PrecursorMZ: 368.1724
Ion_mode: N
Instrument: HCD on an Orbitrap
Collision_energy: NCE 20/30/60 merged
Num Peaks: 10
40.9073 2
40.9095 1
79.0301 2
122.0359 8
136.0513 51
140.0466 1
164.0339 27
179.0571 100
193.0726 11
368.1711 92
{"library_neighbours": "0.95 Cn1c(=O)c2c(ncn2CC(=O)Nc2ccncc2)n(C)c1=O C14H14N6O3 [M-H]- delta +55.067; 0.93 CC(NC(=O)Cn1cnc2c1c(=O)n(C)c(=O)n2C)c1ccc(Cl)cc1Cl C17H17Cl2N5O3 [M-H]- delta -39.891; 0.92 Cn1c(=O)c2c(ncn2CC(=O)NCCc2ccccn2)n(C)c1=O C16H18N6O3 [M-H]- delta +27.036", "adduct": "[M-H]-", "formula": "C19H23N5O3", "fragments": "193.0726 C8H9N4O2-; 179.0571 C7H7N4O2-; 164.0339 C6H4N4O2-", "groups": "amide, benzene ring, imidazole, pyrimidine", "smiles": "CCC(C)c1ccc(NC(=O)Cn2cnc3c2c(=O)n(C)c(=O)n3C)cc1"}
